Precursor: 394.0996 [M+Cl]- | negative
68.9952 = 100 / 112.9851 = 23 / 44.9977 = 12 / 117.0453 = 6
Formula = C18H21N3O3S
Rdbe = 10
Smiles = COc1cccnc1C(=O)Nc1cccc(CN=S2(=O)CCCC2)c1
Instrument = Orbitrap ID-X
Collision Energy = NCE 60%
